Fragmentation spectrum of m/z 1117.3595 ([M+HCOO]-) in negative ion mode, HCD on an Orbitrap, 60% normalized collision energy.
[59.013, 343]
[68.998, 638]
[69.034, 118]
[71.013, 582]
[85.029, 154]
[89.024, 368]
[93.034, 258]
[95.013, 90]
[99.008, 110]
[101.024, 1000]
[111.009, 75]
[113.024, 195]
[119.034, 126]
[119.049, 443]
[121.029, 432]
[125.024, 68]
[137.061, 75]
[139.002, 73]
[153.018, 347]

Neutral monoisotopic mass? 1072.3635
Empirical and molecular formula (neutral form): C48H64O27
Ion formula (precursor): C49H65O29-
Major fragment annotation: 101.024 C4H5O3-, 71.013 C3H3O2-, 68.998 C3HO2-
What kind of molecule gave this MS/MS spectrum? Lipids and lipid-like molecules / Saccharolipids
Metabolite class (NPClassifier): Terpenoids; Monoterpenoids
Elucidated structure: CC=C1C(OC2OC(CO)C(O)C(O)C2O)OC=C(C(=O)OC)C1CC(=O)OCC1OC(OCCc2ccc(OC(=O)CC3C(C(=O)OC)=COC(OC4OC(CO)C(O)C(O)C4O)C3=CC)cc2)C(O)C(O)C1O
Which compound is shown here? GI-3
